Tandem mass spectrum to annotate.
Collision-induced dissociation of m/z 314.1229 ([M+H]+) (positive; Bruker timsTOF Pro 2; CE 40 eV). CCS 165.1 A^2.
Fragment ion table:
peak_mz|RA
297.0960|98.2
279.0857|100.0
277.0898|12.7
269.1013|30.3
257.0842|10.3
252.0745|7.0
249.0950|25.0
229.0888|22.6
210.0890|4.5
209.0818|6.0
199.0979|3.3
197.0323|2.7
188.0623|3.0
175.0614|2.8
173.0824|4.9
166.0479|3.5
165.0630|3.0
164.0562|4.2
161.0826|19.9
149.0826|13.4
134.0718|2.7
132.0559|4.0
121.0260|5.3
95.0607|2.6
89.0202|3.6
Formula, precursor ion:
C13H15F3N5O+
Exercise: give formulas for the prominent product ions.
297.0960 C13H12F3N4O+; 279.0857 C13H10F3N4+; 277.0898 C13H11F2N4O+; 269.1013 C12H12F3N4+; 249.0950 C12H11F2N4+; 229.0888 C12H10FN4+; 161.0826 C8H9N4+; 149.0826 C7H9N4+
Losses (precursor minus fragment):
H3N (ammonia) to 297.0960; CH3NO (formamide (or NH3 + CO)) to 269.1013
Which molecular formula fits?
C13H14F3N5O
RDB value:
8
Moieties:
amide; nitrile; pyrrolidine; trifluoromethyl
Structural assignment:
Cc1nnc(N2CC(C(N)=O)C(C(F)(F)F)C2)c(C#N)c1C
